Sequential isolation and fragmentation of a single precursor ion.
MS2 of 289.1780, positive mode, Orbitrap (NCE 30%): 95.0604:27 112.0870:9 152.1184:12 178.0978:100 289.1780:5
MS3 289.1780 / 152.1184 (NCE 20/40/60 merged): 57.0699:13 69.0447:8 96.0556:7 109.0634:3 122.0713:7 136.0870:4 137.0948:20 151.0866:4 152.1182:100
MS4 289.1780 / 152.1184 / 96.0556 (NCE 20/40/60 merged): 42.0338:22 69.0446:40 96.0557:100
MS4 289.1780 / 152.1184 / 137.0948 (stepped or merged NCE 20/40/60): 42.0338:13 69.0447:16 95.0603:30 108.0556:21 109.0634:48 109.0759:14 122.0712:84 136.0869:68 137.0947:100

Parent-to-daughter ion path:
C14H21N6O+, minus C6H7N3O gives C8H14N3+, minus C4H8 gives C4H6N3+
C14H21N6O+, minus C6H7N3O gives C8H14N3+, minus CH3 gives C7H11N3+
1. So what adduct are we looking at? [M+H]+
2. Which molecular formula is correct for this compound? C14H20N6O
3. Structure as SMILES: Cn1cc(CNC(=O)Nc2cnc(C(C)(C)C)nc2)cn1
